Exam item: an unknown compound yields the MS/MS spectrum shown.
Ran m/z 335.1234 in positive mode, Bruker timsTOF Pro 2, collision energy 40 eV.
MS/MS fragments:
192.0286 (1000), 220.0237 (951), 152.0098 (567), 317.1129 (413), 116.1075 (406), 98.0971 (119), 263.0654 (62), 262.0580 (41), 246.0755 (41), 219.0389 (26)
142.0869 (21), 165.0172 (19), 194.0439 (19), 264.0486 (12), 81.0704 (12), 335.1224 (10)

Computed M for [M+H]+: 335.1234 - 1.0073 = 334.1161
Considering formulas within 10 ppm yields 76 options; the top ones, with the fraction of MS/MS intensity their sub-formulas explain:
C9H21ClF2N6OS +2.1 ppm, 68%
C8H21F2N6O2PS +2.7 ppm, 96%
C11H18F4N2O5 +2.8 ppm, 81%
C17H19FN2O2S +3.0 ppm, 97%
Tied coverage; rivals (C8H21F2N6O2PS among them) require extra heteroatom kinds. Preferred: C17H19FN2O2S, +3.0 ppm, RDBE 9.
Observed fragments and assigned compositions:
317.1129 C17H18FN2OS+, loss of water (H2O)
220.0237 C11H7FNOS+, loss of C6H13NO
192.0286 C10H7FNS+, loss of C7H13NO2
116.1075 C6H14NO+, loss of C11H6FNOS
98.0971 C6H12N+, loss of C11H8FNO2S
Confirmed: CC1(C)CN(C(=O)Cc2nc(-c3ccc(F)cc3)cs2)CCO1 (C17H19FN2O2S).
